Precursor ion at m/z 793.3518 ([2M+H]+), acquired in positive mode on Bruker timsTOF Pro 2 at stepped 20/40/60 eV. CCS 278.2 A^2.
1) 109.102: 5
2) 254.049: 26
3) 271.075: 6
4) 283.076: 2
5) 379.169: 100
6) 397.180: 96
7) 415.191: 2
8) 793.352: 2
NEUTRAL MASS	396.1719
FORMULA	C19H28N2O5S
FRAGMENTS	379.169 C19H27N2O4S+, 271.075 C11H15N2O4S+, 254.049 C11H12NO4S+, 109.102 C8H13+
SMILES	CCCC1(O)CCN(C(=O)c2ccc(S(=O)(=O)CC(=O)N(C)C)cc2)CC1
